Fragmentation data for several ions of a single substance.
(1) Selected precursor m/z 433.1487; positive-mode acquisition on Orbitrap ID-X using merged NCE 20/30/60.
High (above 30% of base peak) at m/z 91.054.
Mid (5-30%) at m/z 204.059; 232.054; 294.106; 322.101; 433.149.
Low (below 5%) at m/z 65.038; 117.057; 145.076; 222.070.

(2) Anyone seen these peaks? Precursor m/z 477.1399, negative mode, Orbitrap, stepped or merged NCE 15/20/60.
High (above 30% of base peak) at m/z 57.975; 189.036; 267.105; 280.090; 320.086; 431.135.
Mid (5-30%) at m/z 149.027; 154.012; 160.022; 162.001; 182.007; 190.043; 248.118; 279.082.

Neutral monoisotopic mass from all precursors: 432.1414 from 433.1487 as [M+H]+, 432.1417 from 477.1399 as [M+HCOO]-.
Q: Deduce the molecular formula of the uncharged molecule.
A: C24H21FN4OS
Q: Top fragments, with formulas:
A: from the [M+H]+ precursor, 322.101 C18H16N3OS+, 294.106 C17H16N3S+, 232.054 C11H10N3OS+, 204.059 C10H10N3S+, 91.054 C7H7+
Q: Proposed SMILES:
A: O=C(CSc1nnc(Cc2ccccc2)n1Cc1ccccc1)Nc1ccc(F)cc1
